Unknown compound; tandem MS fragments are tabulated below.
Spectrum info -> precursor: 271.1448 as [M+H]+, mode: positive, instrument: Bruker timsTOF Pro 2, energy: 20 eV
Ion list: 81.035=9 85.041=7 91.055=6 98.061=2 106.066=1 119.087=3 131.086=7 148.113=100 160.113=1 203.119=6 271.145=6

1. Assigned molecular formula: C16H18N2O2
2. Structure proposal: O=C(NCc1ccco1)NCC1(c2ccccc2)CC1
